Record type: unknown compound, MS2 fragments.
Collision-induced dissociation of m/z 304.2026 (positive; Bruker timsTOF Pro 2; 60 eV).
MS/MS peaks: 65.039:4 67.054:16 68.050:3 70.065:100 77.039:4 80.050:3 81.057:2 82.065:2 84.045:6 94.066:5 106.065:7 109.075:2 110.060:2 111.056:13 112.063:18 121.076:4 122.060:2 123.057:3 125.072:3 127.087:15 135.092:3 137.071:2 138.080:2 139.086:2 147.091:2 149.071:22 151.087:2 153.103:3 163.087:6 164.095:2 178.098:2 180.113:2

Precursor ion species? [M+H]+. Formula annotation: C17H25N3O2. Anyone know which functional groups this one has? amide; methoxy; pyrrolidine; pyrazole. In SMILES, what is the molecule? COc1c(C2CCCN2C(=O)CC2C=CCC2)c(C)nn1C. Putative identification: 2-(cyclopent-2-en-1-yl)-1-[2-(5-methoxy-1,3-dimethyl-1H-pyrazol-4-yl)pyrrolidin-1-yl]ethan-1-one.
